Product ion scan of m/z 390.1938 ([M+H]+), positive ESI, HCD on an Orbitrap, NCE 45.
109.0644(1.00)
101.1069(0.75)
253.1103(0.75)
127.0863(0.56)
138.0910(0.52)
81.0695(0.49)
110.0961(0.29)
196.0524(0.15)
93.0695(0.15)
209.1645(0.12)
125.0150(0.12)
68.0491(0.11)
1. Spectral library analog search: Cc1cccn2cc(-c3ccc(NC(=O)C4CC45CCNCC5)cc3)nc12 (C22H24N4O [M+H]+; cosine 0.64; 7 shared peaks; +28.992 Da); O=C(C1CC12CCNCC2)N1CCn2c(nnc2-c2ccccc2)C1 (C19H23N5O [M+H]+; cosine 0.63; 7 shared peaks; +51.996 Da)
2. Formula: C21H28ClN3O2
3. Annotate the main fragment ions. 253.1103 C13H18ClN2O+, 109.0644 C7H9O+, 101.1069 C5H13N2+
4. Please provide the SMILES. c1(Cl)cccc(CC(=O)N2CCN(C(=O)C3CC34CCNCC4)CC2C)c1
